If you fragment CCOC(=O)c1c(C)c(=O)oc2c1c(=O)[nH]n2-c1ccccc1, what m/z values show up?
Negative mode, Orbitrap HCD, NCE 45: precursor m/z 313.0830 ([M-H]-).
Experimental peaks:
1) 78.0343; 32%
2) 122.0241; 7%
3) 133.0401; 17%
4) 212.0583; 21%
5) 213.0661; 59% "C12H9N2O2-"
6) 241.0610; 100% "C13H9N2O3-"
7) 285.0511; 9% "C14H9N2O5-"
8) 313.0822; 13% "C16H13N2O5-"
